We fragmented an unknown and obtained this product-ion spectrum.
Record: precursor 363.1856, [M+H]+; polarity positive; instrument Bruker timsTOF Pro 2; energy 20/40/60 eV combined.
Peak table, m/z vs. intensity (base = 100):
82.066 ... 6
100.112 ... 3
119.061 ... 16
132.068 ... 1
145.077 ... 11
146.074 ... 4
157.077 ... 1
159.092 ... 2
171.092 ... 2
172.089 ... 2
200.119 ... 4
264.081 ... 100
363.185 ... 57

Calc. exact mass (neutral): 362.1776. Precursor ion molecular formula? C18H27N4O2S+. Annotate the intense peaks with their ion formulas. 264.081 C12H14N3O2S+, 200.119 C12H14N3+, 145.077 C9H9N2+, 119.061 C7H7N2+, 82.066 C5H8N+. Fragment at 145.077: C9H9N2+. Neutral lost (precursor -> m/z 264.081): C6H13N. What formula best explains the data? C18H26N4O2S. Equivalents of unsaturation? 8. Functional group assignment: sulfonamide; benzene ring; piperidine; imidazole. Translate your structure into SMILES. O=S(=O)(N1CCCCCC1)N1CCC(c2nc3ccccc3[nH]2)CC1.
